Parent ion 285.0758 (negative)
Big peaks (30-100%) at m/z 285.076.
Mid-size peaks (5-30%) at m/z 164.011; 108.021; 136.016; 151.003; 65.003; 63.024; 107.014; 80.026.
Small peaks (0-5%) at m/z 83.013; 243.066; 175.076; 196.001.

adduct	[M-H]-
formula	C16H14O5
fragments	243.066 C14H11O4-, 164.011 C8H4O4-, 151.003 C7H3O4-, 136.016 C7H4O3-, 108.021 C6H4O2-, 107.014 C6H3O2-, 80.026 C5H4O-, 63.024 C5H3-
class	O-methylated flavonoids
np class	Shikimates and Phenylpropanoids > Flavonoids
name	Isosakuranetin
smiles	COc1ccc(C2CC(=O)c3c(O)cc(O)cc3O2)cc1
reported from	Chromolaena odorata, Artemisia campestris and others
instrument	Orbitrap ID-X
collision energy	merged NCE 20/45/60
